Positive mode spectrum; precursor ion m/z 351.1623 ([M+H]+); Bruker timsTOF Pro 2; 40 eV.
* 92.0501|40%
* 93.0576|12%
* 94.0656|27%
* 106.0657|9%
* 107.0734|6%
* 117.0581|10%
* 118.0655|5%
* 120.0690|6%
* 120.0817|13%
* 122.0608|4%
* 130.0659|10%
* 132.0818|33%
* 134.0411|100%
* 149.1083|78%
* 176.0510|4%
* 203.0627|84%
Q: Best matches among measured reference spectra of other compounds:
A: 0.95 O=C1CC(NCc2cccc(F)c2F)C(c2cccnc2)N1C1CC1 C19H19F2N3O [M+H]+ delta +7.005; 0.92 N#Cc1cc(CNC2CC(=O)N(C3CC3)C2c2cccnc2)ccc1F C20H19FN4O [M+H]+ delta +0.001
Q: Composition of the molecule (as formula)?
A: C20H19FN4O
Q: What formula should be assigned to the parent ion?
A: C20H20FN4O+
Q: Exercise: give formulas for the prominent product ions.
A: 203.0627 C11H8FN2O+; 134.0411 C8H5FN+; 94.0656 C6H8N+
Q: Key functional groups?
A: lactam; secondary amine; nitrile; benzene ring; pyridine; aryl fluoride
Q: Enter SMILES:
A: N#Cc1ccc(CNC2CC(=O)N(C3CC3)C2c2cccnc2)cc1F
